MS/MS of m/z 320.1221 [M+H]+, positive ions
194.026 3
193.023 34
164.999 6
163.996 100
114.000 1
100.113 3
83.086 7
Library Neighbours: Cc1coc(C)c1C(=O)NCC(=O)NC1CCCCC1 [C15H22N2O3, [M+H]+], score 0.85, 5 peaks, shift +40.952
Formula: C13H16F3N3O3
Fragments: 193.023 C6H4F3N2O2+, 163.996 C5HF3NO2+, 100.113 C6H14N+, 83.086 C6H11+
Groups: amide, trifluoromethyl
Smiles: O=C(CNC(=O)c1ncoc1C(F)(F)F)NC1CCCCC1
Instrument: Bruker timsTOF Pro 2
Collision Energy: 40 eV
Ccs: 172.8
